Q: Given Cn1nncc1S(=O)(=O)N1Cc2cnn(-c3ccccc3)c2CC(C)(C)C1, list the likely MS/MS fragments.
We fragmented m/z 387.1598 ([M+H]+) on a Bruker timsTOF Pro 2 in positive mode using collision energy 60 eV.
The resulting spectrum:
strong [above 30% of base peak]: 130.066 [C9H8N+]; 157.077 [C10H9N2+]; 171.092 [C11H11N2+]; 199.124 [C13H15N2+]; 213.139 [C14H17N2+]; 242.166 [C15H20N3+]. medium [5-30%]: 117.058 [C8H7N+]; 144.081; 156.071; 172.102; 183.093 [C12H11N2+]; 225.140 [C15H17N2+].
